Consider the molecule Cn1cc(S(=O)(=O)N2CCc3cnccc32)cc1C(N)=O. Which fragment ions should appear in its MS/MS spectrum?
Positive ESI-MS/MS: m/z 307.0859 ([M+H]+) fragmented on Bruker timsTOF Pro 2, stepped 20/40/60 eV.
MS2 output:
92.050 49 C6H6N+
93.058 360 C6H7N+
119.061 603 C7H7N2+
139.051 83
187.018 26 C6H7N2O3S+
290.060 25 C13H12N3O3S+
307.087 999 C13H15N4O3S+
Collision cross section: 172.3
